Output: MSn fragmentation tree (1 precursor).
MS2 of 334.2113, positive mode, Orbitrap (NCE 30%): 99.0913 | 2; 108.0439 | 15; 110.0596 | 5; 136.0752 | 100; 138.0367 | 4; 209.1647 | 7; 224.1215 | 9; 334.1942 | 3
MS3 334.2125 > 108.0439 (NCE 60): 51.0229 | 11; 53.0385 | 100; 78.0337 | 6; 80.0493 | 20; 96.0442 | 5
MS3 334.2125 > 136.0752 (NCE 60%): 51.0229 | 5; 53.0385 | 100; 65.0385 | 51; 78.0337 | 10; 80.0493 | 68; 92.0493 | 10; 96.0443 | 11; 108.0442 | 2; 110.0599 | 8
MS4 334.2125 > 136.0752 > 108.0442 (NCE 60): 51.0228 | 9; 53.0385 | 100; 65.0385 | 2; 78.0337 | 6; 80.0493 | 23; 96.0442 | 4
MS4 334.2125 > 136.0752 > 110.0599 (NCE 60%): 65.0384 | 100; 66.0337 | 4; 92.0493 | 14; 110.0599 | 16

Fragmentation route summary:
C18H28N3O3+ -(C12H22N2O2)-> C6H6NO+
C18H28N3O3+ -(C10H18N2O2)-> C8H10NO+ -(C2H4)-> C6H6NO+
C18H28N3O3+ -(C10H18N2O2)-> C8H10NO+ -(C2H2)-> C6H8NO+
Q: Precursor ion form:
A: [M+H]+
Q: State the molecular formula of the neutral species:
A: C18H27N3O3
Q: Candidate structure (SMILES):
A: CCOc1ncccc1CN(C)C(=O)CC1CCN(C(C)=O)CC1
Q: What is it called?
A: 2-(1-ACETYLPIPERIDIN-4-YL)-N-[(2-ETHOXYPYRIDIN-3-YL)METHYL]-N-METHYLACETAMIDE
